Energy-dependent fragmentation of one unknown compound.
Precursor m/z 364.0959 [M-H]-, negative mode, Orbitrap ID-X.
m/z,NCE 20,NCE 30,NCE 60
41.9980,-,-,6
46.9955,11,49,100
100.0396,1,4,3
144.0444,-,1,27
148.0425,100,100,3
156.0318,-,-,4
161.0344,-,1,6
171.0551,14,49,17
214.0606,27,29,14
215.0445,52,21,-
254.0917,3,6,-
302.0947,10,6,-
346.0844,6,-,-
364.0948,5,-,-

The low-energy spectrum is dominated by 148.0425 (C5H10NO2S-), the high-energy spectrum by 46.9955 (CH3S-).
Determine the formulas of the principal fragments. 302.0947 C15H16N3O2S-; 215.0445 C11H7N2O3-; 214.0606 C11H8N3O2-; 171.0551 C10H7N2O-; 148.0425 C5H10NO2S-; 46.9955 CH3S-
What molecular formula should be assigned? C16H19N3O5S
Top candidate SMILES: O=c1c2ccccc2[nH]c(=O)n1C(C)C(=O)NC(CCSC)C(=O)O
Name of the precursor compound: EiM07-17664
